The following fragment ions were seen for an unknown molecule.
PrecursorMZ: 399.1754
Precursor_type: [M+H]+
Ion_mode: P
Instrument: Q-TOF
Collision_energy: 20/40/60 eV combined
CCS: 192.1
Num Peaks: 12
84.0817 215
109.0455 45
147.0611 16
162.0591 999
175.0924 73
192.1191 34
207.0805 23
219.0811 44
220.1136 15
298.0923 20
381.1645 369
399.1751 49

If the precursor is [M+H]+, then M = 399.1754 - 1.0073 = 398.1681 Da.
Elemental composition C19H27FN2O4S (+1.4 ppm, RDBE 7), picked from 117 formulas within 10 ppm.
Observed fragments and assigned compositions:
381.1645 C19H26FN2O3S+, loss of water (H2O)
192.1191 C12H15FN+, loss of C7H13NO4S
175.0924 C12H12F+, loss of C7H16N2O4S
162.0591 C6H12NO2S+, loss of C13H16FNO2
109.0455 C7H6F+, loss of C12H22N2O4S; fluorobenzyl
84.0817 C5H10N+, loss of C14H18FNO4S; tetrahydropyridinium (piperidine type)
Confirmed: CS(=O)(=O)N1CCCCC1C(=O)N1CCC(O)(Cc2ccc(F)cc2)CC1 (C19H27FN2O4S).
